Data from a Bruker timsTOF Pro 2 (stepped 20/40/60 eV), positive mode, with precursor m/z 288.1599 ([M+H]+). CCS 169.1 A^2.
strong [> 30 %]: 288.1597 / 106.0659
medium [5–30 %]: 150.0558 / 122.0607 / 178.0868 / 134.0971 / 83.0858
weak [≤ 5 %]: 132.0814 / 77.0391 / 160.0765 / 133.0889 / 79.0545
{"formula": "C17H21NO3", "smiles": "O=C(O)c1cccc2c1CCCN2C(=O)CC1CCCC1"}
